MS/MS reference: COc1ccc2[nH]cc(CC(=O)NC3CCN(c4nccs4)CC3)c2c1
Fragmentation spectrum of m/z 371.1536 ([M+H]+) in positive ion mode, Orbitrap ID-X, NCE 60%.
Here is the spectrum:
m/z: 113.0164 height: 54 annotation: C4H5N2S+ | m/z: 117.0569 height: 3 annotation: C8H7N+ | m/z: 139.0320 height: 8 annotation: C6H7N2S+ | m/z: 145.0518 height: 18 | m/z: 160.0752 height: 100 annotation: C10H10NO+ | m/z: 167.0634 height: 17 annotation: C8H11N2S+
